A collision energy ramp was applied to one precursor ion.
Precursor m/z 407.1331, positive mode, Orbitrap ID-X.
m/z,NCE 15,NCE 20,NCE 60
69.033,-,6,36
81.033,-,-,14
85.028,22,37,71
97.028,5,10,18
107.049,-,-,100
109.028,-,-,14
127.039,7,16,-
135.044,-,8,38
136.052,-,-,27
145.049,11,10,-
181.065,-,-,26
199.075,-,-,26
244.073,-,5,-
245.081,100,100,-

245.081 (C14H13O4+) is most intense at low collision energy but is overtaken by 107.049 (C7H7O+) at high collision energy.
{"adduct": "[M+H]+", "fragments": "245.081 C14H13O4+, 199.075 C13H11O2+, 181.065 C13H9O+, 145.049 C6H9O4+, 136.052 C8H8O2+, 135.044 C8H7O2+, 127.039 C6H7O3+, 109.028 C6H5O2+", "formula": "C20H22O9", "smiles": "OCC1OC(Oc2cc(O)cc(C=Cc3ccc(O)c(O)c3)c2)C(O)C(O)C1O", "name": "Astringin", "reported_from": "Picea glauca, Vitis vinifera, Picea abies, Picea sitchensis and 4 more"}
